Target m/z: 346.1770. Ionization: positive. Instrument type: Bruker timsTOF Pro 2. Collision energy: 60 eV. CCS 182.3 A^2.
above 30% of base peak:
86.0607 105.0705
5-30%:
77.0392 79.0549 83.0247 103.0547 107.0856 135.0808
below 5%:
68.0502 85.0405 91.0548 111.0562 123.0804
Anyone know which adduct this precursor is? [M+H]+. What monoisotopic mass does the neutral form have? 345.1689. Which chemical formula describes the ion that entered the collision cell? C18H24N3O4+. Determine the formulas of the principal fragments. 135.0808 C9H11O+; 107.0856 C8H11+; 105.0705 C8H9+; 103.0547 C8H7+; 86.0607 C4H8NO+; 83.0247 C3H3N2O+; 79.0549 C6H7+; 77.0392 C6H5+. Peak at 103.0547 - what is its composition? C8H7+. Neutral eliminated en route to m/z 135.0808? C9H13N3O3. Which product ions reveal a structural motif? 77.0392 = phenyl. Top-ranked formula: C18H23N3O4. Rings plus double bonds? 9. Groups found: amide; alcohol; benzene ring; pyrrolidine. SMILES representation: OC1CC(c2nc(C)no2)N(C(=O)CCOc2ccc(C)cc2C)C1. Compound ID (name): 3-(2,4-dimethylphenoxy)-1-[(2R,4R)-4-hydroxy-2-(3-methyl-1,2,4-oxadiazol-5-yl)pyrrolidin-1-yl]propan-1-one.
